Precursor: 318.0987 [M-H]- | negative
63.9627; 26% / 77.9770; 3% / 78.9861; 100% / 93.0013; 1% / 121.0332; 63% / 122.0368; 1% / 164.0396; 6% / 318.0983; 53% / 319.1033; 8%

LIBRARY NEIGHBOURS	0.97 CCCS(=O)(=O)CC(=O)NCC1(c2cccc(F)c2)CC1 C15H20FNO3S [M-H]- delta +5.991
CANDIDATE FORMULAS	C8H19ClFN5O5 (+0.3 ppm), C14H19F2NO3S (+1.9 ppm), C9H14F5N5O2 (-2.5 ppm), C9H15ClFN9O (-3.9 ppm), C11H17F4NO5 (+5.3 ppm); 55 CHNOPSFCl formulas within 10 ppm
FORMULA	C14H19F2NO3S
PRECURSOR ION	C14H18F2NO3S-
FRAGMENTS	121.0332 C4H9O2S-; 78.9861 CH3O2S-; 63.9627 O2S-
GROUPS	amide; sulfone; benzene ring; aryl fluoride
SMILES	CCCS(=O)(=O)CC(=O)NCC(C)c1ccc(F)c(F)c1
INSTRUMENT	Bruker timsTOF Pro 2
COLLISION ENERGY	20/40/60 eV combined
CCS	173.0
